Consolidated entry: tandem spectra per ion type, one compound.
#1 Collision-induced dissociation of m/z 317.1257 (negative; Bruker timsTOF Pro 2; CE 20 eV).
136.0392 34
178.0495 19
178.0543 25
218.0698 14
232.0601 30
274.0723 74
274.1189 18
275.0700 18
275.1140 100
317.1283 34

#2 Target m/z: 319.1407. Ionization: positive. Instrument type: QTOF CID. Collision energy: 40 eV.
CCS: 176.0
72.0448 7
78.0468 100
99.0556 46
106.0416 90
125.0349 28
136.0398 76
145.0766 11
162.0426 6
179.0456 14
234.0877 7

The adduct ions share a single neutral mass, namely 318.1330 from 317.1257 as [M-H]-; 318.1334 from 319.1407 as [M+H]+.
formula: C15H18N4O4
fragments: from the [M+H]+ precursor, 136.0398 C7H6NO2+; 125.0349 C5H5N2O2+; 106.0416 C5H4N3+; 99.0556 C4H7N2O+; 78.0468 C6H6+
smiles: [O-][N+](=O)c1ccc(CN(C(=O)Nc2cc(C)on2)C(C)C)cc1
